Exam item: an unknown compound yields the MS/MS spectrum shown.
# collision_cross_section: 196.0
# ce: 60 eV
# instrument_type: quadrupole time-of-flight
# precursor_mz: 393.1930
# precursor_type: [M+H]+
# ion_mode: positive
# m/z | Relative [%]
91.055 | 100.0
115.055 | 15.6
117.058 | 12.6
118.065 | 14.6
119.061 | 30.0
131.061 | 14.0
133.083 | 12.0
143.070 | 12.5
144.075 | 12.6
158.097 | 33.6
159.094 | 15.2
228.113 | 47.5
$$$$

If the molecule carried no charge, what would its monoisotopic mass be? 392.1848
Peak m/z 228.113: C13H14N3O+
List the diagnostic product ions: 91.055 = benzyl/tropylium
State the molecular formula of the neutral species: C22H24N4O3
Canonical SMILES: COC(=O)Cc1ccccc1NC(=O)c1nc(C)n(-c2ccccc2C(C)C)n1
